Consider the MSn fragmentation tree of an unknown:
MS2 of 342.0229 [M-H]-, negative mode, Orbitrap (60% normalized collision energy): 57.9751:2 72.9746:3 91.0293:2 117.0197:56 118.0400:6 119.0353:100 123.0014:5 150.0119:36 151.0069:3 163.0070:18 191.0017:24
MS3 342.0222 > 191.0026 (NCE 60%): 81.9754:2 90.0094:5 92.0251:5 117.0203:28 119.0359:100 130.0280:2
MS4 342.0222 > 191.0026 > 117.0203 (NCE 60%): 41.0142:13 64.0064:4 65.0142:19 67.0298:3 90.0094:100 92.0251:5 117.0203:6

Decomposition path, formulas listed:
C13H8N7OS2- -(C6H5N3S)-> C7H3N4OS- -(C2H2OS)-> C5HN4-
{"formula": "C13H9N7OS2", "smiles": "n1snc2c(NC(=O)CSc3ncnc4nc[nH]c34)cccc12"}
